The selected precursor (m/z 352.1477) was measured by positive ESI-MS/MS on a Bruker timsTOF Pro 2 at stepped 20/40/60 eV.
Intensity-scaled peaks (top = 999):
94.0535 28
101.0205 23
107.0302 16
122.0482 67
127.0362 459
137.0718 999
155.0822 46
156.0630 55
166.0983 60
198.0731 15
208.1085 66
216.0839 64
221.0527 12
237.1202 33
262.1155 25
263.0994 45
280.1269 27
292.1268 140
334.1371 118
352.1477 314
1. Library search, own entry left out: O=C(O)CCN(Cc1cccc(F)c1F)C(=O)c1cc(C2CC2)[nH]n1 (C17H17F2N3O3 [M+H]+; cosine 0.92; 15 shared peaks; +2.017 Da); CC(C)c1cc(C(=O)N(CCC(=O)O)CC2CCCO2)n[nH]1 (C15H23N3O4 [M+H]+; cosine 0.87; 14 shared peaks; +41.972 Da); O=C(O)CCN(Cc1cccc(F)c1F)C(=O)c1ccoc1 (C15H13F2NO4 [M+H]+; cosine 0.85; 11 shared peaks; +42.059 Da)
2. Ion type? [M+H]+
3. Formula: C17H19F2N3O3
4. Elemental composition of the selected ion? C17H20F2N3O3+
5. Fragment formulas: 334.1371 C17H18F2N3O2+; 292.1268 C15H16F2N3O+; 263.0994 C14H13F2N2O+; 216.0839 C10H12F2NO2+; 208.1085 C10H14N3O2+; 156.0630 C8H8F2N+; 127.0362 C7H5F2+
6. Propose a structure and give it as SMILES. CC(C)c1cc(C(=O)N(CCC(=O)O)Cc2cccc(F)c2F)n[nH]1
